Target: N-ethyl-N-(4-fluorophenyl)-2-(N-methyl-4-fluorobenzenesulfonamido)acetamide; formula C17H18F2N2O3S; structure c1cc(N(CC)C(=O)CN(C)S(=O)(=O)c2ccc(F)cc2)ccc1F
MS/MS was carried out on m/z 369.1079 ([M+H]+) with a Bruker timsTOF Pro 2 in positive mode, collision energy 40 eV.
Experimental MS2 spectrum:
- m, 5 to 30%: 202.034, 123.036
- s, over 30%: 158.992, 95.030
CCS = 179.2
